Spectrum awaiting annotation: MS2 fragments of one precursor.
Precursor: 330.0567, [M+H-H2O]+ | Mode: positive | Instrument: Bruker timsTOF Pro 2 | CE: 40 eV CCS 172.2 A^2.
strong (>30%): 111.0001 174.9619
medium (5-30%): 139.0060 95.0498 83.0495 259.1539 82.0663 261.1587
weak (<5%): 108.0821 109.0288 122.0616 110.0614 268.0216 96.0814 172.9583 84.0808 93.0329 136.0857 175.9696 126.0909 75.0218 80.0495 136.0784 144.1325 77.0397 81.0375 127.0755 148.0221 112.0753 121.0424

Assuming [M+H-H2O]+, subtracting the adduct gives 330.0567 + 17.0033 = 347.0600 Da for the neutral.
Mass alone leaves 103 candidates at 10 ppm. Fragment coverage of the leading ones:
C9H15F2N3O7S +0.3 ppm, 95%
C13H16ClFN3O3P -0.6 ppm, 95%
C14H18ClNO5S +1.6 ppm, 93%
C12H17N3O5S2 -2.8 ppm, 95%
C12H14FN3O6S +3.6 ppm, 95%
Fragment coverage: C14H18ClNO5S equals C12H17N3O5S2. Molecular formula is C14H18ClNO5S (+1.6 ppm, RDBE 6).
Main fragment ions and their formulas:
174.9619 C6H4ClO2S+, loss of C8H13NO2
111.0001 C6H4Cl+, loss of C8H13NO4S
109.0288 C6H5O2+, loss of C8H12ClNO2S
108.0821 C7H10N+, loss of C7H7ClO4S
95.0498 C6H7O+, loss of C8H10ClNO3S
83.0495 C5H7O+, loss of C9H10ClNO3S
82.0663 C5H8N+, loss of C9H9ClO4S
Verdict: O=C(O)C(CNS(=O)(=O)c1ccc(Cl)cc1)C1CCOCC1 (formula C14H18ClNO5S).
